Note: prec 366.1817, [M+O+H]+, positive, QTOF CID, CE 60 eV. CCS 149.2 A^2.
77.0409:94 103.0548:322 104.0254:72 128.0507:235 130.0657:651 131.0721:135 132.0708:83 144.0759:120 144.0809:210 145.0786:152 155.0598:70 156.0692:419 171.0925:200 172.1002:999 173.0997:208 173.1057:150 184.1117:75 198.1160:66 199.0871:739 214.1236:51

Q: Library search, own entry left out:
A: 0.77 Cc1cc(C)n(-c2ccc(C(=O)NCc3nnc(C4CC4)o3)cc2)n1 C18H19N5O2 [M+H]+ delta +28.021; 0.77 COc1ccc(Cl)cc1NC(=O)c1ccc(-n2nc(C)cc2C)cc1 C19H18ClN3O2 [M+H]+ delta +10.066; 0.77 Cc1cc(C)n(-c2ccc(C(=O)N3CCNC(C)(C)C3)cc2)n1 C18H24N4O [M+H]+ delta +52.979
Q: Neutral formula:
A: C21H23N3O2
Q: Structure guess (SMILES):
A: Cc1cc(C)n(-c2ccc(C(=O)N3CCCC3c3ccc(C)o3)cc2)n1
